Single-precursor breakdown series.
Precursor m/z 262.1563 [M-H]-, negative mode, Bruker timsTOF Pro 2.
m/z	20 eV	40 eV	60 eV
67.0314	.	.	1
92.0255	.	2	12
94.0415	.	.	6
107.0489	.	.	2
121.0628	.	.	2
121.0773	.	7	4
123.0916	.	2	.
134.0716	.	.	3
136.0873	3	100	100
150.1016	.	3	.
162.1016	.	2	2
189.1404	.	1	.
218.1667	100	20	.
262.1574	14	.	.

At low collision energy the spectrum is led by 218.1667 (C13H20N3-); at high energy, 136.0873 (C7H10N3-) takes over.
Question: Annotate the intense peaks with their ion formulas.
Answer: 218.1667 C13H20N3-; 136.0873 C7H10N3-; 92.0255 C4H2N3-
Question: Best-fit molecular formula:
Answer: C14H21N3O2
Question: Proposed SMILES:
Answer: CC(C)c1nccc(N2CCCCC2CC(=O)O)n1
